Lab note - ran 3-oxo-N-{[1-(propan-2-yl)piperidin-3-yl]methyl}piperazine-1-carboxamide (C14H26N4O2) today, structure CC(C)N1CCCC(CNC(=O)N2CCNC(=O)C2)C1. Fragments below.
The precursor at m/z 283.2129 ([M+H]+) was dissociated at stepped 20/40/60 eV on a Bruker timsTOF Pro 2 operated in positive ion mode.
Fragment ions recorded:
+++, >30%	283.214, 183.150, 141.103
++, 5-30%	96.082, 99.056, 98.097
CCS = 164.1
